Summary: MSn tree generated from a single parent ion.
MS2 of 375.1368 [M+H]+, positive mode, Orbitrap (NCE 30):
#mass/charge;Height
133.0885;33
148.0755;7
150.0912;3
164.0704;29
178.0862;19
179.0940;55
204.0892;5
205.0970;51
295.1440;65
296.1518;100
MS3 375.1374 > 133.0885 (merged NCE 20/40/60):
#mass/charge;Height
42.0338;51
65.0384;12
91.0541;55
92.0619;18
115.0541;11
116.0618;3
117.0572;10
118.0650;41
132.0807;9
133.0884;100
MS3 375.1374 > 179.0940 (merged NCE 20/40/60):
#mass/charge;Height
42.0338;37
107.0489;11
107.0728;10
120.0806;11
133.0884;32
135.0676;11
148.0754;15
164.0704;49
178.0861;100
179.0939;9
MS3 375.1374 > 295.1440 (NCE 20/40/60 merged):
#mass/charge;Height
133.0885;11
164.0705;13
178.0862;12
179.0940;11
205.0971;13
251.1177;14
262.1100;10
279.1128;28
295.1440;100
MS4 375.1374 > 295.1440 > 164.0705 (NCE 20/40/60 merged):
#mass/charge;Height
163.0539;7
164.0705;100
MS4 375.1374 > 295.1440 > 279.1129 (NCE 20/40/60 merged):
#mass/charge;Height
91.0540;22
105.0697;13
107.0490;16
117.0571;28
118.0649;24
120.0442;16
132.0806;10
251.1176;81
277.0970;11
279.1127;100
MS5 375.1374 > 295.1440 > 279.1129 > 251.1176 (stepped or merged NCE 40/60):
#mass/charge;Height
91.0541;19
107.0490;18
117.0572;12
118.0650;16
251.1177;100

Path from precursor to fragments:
C19H23N2O4S+ -(C10H12NO4S)-> C9H11N+
C19H23N2O4S+ -(C9H10NO2S)-> C10H13NO2+
C19H23N2O4S+ -(CH4O2S)-> C18H19N2O2+ -(C9H9N)-> C9H10NO2+
C19H23N2O4S+ -(CH4O2S)-> C18H19N2O2+ -(CH4)-> C17H15N2O2+ -(CO)-> C16H15N2O+
Question: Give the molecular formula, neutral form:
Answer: C19H22N2O4S
Question: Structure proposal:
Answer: COc1ccc(C2=NN(S(C)(=O)=O)C(c3cccc(C)c3)C2)cc1OC
